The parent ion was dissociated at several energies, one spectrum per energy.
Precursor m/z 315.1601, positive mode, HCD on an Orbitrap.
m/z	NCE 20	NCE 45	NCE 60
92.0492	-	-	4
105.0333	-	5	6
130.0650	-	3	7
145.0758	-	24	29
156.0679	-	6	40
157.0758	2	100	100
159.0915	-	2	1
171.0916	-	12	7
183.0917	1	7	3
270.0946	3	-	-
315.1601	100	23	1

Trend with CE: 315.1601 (C20H19N4+) dominant early, 157.0758 (C10H9N2+) dominant late.
Adduct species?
[M+H]+
Fragment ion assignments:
171.0916 C11H11N2+; 157.0758 C10H9N2+; 156.0679 C10H8N2+; 145.0758 C9H9N2+
What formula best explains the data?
C20H18N4
Structural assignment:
Cc1nc2ccccc2n1C1CN(c2ccnc3ccccc23)C1
